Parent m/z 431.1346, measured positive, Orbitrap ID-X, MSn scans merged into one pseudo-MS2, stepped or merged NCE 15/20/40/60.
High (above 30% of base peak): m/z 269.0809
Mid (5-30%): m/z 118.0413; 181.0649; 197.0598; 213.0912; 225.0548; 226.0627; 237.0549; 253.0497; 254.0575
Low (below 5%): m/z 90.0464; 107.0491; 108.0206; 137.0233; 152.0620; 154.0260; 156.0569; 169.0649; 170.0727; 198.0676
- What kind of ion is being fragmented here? [M+H]+
- Give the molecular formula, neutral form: C22H22O9
- Assign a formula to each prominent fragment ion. 269.0809 C16H13O4+; 254.0575 C15H10O4+; 118.0413 C8H6O+
- Based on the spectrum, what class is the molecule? Phenylpropanoids and polyketides > Isoflavonoids > Isoflavonoid O-glycosides
- Biosynthetic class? Shikimates and Phenylpropanoids / Isoflavonoids / Isoflavones
- Functional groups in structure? alcohol; methoxy; glycoside; benzene ring
- Structure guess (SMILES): COc1ccc(-c2coc3cc(OC4OC(CO)C(O)C(O)C4O)ccc3c2=O)cc1
- What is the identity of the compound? Ononin
- Dominant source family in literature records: Fabaceae
